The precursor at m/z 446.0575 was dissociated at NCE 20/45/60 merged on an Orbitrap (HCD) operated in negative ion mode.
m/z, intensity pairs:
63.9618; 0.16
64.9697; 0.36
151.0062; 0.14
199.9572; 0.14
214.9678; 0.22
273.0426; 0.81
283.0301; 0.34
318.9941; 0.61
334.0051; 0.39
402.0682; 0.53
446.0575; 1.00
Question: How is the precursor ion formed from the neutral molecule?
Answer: [M-H]-
Question: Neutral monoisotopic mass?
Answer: 447.0656
Question: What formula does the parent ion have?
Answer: C20H17ClN3O5S-
Question: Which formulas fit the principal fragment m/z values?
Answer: 402.0682 C19H17ClN3O3S-; 334.0051 C14H9ClN3O3S-; 318.9941 C14H8ClN2O3S-; 214.9678 C7H4ClN2O2S-; 199.9572 C7H3ClNO2S-; 151.0062 C7H4ClN2-; 64.9697 HO2S-; 63.9618 O2S-
Question: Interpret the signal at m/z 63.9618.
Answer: O2S-
Question: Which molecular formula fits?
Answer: C20H18ClN3O5S
Question: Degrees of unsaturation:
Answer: 13
Question: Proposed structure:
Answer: O=C(O)C1CCN(S(=O)(=O)c2ccc(Cl)c(-c3nnc(-c4ccccc4)o3)c2)CC1
Question: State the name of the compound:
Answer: 1-[4-CHLORO-3-(5-PHENYL-1,3,4-OXADIAZOL-2-YL)BENZENESULFONYL]PIPERIDINE-4-CARBOXYLIC ACID
